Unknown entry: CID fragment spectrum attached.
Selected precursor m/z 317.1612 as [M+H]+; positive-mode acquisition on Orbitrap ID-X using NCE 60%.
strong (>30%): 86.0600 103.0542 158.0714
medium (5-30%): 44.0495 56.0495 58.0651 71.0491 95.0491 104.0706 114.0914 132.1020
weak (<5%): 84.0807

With [M+H]+ as the ion type, we get M = 317.1612 - 1.0073 = 316.1539.
Even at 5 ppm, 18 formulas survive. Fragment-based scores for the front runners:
C16H20N4O3 +1.2 ppm, 100%
C13H21FN4O4 -2.4 ppm, 76%
C14H25N2O4P -4.0 ppm, 76%
best_formula=C16H20N4O3 ppm_error=+1.2 rdbe=9
Identify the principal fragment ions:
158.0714 C9H8N3+, loss of C7H13NO3
132.1020 C6H14NO2+, loss of C10H7N3O
114.0914 C6H12NO+, loss of C10H9N3O2
86.0600 C4H8NO+, loss of C12H13N3O2
71.0491 C4H7O+, loss of C12H14N4O2
58.0651 C3H8N+, loss of C13H13N3O3
44.0495 C2H6N+, loss of C14H15N3O3
Rough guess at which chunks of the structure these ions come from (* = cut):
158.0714 *Cc1cnn(-c2ccccc2)n1
132.1020 *N1CCOCC1CCO
114.0914 *CCC1COCCN1*
86.0600 *C1COCCN1*
Conclusion: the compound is O=C(Cc1cnn(-c2ccccc2)n1)N1CCOCC1CCO, formula C16H20N4O3.
